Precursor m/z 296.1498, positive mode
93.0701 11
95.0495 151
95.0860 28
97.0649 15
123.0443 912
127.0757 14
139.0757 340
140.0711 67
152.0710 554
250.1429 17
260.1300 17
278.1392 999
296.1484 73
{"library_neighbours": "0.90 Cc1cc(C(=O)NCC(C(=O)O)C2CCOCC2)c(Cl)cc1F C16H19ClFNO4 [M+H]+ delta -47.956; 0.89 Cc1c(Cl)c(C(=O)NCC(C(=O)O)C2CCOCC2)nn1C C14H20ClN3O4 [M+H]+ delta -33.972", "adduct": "[M+H]+", "candidate_formulas": "C15H21NO5 (+1.9 ppm), C10H22ClN5O3 (+4.8 ppm), C13H26FNOS2 (-5.0 ppm); 18 CHNOPSFCl formulas within 10 ppm", "formula": "C15H21NO5", "precursor_ion": "C15H22NO5+", "neutral_losses": "H2O (water) to 278.1392", "smiles": "N(CC(C(=O)O)C1CCOCC1)C(=O)c1oc(C)cc1C", "instrument": "Bruker timsTOF Pro 2", "collision_energy": "20 eV", "ccs": "168.7"}
